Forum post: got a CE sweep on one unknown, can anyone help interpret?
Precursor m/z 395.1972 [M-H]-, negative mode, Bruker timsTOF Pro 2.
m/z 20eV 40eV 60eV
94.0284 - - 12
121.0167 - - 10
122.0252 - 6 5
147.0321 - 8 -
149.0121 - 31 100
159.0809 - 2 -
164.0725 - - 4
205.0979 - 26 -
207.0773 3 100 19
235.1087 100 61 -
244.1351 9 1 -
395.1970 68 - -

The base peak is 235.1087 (C12H15N2O3-) when the collision energy is low and 149.0121 (C7H3NO3-) when it is high.
{"fragments": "235.1087 C12H15N2O3-, 207.0773 C10H11N2O3-, 205.0979 C11H13N2O2-, 149.0121 C7H3NO3-, 121.0167 C6H3NO2-, 94.0284 C5H4NO-", "formula": "C23H28N2O4", "smiles": "CCN(CC(=O)Nc1ccc2c(c1)OCCO2)C(=O)CCc1ccc(C)cc1C"}
